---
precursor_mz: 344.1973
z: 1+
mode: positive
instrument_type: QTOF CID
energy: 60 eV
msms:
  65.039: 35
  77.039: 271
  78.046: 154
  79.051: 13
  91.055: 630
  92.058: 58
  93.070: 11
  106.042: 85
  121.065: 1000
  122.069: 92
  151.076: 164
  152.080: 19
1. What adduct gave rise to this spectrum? [M+H]+
2. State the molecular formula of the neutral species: C19H25N3O3
3. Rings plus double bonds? 9
4. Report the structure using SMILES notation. COc1ccc(CNc2cccnc2N2CCC(O)CC2)c(OC)c1
